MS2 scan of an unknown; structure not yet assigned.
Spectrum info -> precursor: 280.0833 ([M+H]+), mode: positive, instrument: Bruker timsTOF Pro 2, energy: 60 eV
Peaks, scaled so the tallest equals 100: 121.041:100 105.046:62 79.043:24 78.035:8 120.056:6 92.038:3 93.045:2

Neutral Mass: 279.0756
Precursor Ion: C14H10N5O2+
Fragments: 105.046 C6H5N2+, 79.043 C5H5N+, 78.035 C5H4N+
Formula: C14H9N5O2
Rdbe: 13
Groups: benzene ring; pyridine; imidazole
Smiles: O=c1[nH]c2cccc(-c3nc(-c4ccncc4)no3)c2[nH]1
Name: 4-[3-(pyridin-4-yl)-1,2,4-oxadiazol-5-yl]-2,3-dihydro-1H-1,3-benzodiazol-2-one
